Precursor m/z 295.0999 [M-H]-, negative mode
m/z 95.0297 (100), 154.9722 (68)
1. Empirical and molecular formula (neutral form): C16H13FN4O
2. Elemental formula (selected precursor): C16H12FN4O-
3. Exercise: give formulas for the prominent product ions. 95.0297 C6H4F-
4. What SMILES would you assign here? Cn1cnc(-c2cccc(NC(=O)c3ccc(F)cc3)c2)n1
5. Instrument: Orbitrap ID-X
6. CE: NCE 60
